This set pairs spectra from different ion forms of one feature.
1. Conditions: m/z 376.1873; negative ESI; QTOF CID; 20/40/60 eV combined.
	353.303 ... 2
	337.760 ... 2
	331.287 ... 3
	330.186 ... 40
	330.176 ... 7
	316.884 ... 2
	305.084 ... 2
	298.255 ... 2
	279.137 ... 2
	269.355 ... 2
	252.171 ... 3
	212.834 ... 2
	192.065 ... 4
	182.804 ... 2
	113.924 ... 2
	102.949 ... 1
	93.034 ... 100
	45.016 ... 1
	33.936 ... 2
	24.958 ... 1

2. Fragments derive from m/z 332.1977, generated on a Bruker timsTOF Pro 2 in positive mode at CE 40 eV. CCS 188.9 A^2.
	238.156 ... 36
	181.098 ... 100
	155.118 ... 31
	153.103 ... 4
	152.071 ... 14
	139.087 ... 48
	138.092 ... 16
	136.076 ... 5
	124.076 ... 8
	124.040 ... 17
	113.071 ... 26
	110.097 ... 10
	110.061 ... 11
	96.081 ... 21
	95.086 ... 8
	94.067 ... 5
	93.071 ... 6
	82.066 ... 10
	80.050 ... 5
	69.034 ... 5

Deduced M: 331.1891 from 376.1873 as [M+HCOO]-; 331.1904 from 332.1977 as [M+H]+.
formula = C18H25N3O3
fragments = from the [M+HCOO]- precursor, 93.034 C6H5O-
smiles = CC(CNC(=O)N1CCC2(CC1)CNC(=O)C2)Oc1ccccc1
